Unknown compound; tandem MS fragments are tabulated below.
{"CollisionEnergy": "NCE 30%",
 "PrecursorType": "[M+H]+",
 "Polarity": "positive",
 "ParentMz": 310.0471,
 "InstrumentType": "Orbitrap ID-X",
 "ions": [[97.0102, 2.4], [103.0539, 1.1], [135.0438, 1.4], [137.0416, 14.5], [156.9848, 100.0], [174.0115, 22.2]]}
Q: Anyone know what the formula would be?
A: C15H13ClFNOS
Q: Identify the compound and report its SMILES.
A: O=C(NCC1(c2ccsc2)CC1)c1ccc(F)cc1Cl
